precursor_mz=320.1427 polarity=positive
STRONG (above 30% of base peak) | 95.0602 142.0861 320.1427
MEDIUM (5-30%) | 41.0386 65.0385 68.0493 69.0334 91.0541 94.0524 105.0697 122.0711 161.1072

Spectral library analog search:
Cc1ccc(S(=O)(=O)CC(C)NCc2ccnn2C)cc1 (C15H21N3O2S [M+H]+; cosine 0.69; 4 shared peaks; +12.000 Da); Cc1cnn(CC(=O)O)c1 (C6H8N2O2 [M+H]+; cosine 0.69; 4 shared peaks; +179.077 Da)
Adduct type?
[M+H]+
Neutral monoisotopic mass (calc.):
319.1354
Molecular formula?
C16H21N3O2S
What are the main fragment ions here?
122.0711 C6H8N3+; 95.0602 C5H7N2+; 94.0524 C5H6N2+
Resolved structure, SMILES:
CC(C)(C)c1ccc(S(=O)(=O)N2CCc3nc[nH]c3C2)cc1
Instrument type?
Orbitrap ID-X, MSn scans merged into one pseudo-MS2
Which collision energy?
stepped or merged NCE 20/40/45/60
